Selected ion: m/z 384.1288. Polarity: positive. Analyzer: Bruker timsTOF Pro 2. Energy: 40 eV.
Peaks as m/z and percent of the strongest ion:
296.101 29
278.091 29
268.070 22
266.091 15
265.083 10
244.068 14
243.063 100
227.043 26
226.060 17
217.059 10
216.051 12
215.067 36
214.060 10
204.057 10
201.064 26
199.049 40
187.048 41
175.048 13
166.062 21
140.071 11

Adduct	[M+H]+
Neutral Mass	383.1205
Precursor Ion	C16H17F3N5O3+
Fragments	227.043 C10H6F3N2O+, 217.059 C9H8F3N2O+, 201.064 C9H8F3N2+, 199.049 C9H6F3N2+, 187.048 C8H6F3N2+, 175.048 C7H6F3N2+
Formula	C16H16F3N5O3
Rdbe	10
Groups	amide, benzene ring, trifluoromethyl
Smiles	CC(=O)Nc1ccc(C(F)(F)F)cc1NC(=O)c1cn(C2CCOC2)nn1
